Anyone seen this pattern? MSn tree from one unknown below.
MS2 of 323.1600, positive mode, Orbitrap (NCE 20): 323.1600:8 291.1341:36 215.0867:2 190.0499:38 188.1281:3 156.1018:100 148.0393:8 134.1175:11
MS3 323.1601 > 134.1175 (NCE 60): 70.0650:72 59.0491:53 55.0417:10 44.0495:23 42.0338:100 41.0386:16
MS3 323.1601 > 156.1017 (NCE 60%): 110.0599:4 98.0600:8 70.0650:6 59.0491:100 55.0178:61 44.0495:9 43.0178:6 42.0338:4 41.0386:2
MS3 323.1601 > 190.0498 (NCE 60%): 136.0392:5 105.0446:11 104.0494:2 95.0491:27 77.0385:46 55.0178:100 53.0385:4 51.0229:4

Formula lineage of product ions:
C16H23N2O5+ -(C10H7NO3)-> C6H16NO2+
C16H23N2O5+ -(C8H9NO3)-> C8H14NO2+
C16H23N2O5+ -(C6H15NO2)-> C10H8NO3+
Q: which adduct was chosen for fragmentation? [M+H]+. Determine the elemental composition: C16H22N2O5. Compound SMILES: COCCN(CCOC)C(=O)CCn1c(=O)oc2ccccc21.
